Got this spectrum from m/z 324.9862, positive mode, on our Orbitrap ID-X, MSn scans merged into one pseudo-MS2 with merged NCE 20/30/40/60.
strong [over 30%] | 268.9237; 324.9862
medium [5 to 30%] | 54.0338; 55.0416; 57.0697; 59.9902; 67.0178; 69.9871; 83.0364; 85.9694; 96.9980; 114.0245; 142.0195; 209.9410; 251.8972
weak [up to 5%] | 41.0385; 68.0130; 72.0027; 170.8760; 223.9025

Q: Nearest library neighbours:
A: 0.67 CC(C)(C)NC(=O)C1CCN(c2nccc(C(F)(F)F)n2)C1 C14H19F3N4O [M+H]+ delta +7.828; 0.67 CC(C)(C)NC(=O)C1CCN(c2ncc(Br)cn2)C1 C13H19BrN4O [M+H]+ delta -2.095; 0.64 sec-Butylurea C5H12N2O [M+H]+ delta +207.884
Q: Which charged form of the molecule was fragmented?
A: [M+H]+
Q: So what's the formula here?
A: C9H13IN2OS
Q: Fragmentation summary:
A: 268.9237 C5H6IN2OS+, 251.8972 C5H3INOS+, 142.0195 C5H6N2OS+, 114.0245 C4H6N2S+, 57.0697 C4H9+
Q: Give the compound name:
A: 2-(butylsulfanyl)-5-iodo-6-methyl-4-pyrimidinol
Q: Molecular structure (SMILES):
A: CCCCSc1nc(=O)c(I)c(C)[nH]1
